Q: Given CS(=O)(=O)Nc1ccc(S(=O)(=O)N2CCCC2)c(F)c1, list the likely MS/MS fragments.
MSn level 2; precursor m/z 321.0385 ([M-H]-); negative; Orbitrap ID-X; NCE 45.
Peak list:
Abundant, > 30 % | 187.0102
Less abundant, 5–30 % | 243.0602 [C10H12FN2O2S-] 172.9946 242.0524 [C10H11FN2O2S-] 120.0086 140.0149 321.0381 [C11H14FN2O4S2-] 203.0052
Low abundance, ≤ 5 % | 109.0330 112.0199 78.9853 [CH3O2S-]
